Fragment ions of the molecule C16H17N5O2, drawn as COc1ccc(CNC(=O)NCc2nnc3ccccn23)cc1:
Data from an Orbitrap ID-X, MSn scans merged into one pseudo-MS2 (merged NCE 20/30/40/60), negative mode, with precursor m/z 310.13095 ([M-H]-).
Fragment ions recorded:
strong (>30%): 118.04089 [C6H4N3-]
medium (5-30%): 41.01436 [CHN2-] 91.02990 118.02989 [C7H4NO-] 147.06676 [C7H7N4-] 173.04654 [C8H5N4O-] 191.08178 [C10H11N2O2-] 310.12976 [C16H16N5O2-]
